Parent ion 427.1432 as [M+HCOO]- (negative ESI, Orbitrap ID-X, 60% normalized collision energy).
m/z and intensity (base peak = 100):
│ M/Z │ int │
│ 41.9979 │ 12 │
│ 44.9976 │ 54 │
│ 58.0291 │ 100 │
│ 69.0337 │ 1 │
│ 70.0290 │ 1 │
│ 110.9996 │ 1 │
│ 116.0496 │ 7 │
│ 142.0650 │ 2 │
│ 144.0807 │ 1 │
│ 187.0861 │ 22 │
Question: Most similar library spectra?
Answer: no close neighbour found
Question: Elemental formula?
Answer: C22H23ClN2O2
Question: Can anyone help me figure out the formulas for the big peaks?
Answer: 41.9979 CNO-
Question: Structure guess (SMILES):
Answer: O=C(CCc1c[nH]c2ccccc12)N1CCC(O)(c2ccc(Cl)cc2)CC1
